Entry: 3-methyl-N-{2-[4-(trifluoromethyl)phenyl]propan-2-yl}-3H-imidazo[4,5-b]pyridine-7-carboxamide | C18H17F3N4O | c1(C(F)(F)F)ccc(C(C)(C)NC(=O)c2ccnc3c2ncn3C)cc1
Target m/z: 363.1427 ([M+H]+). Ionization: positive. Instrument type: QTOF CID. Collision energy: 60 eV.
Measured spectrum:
strong [over 30%] | 132.0561 [C7H6N3+]; 159.0419
medium [5 to 30%] | 160.0506 [C8H6N3O+]; 109.0452 [C7H6F+]; 105.0452
weak [up to 5%] | 91.0297; 150.0664
